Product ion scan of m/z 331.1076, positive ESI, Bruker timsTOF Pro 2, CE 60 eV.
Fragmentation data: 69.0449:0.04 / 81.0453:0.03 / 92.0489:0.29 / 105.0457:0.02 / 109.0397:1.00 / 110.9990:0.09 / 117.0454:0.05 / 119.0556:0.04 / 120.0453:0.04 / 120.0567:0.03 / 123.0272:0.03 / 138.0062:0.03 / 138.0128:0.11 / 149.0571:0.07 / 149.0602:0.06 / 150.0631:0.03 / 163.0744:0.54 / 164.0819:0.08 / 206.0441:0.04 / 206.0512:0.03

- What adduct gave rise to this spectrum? [M+H]+
- Suggest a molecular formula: C15H15ClN6O
- Which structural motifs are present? amide, benzene ring, pyrazole, aryl chloride
- Putative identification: N-{2-[3-(4-chlorophenyl)-1H-1,2,4-triazol-5-yl]ethyl}-1-methyl-1H-pyrazole-5-carboxamide
- Propose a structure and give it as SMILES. Cn1nccc1C(=O)NCCc1nc(-c2ccc(Cl)cc2)n[nH]1
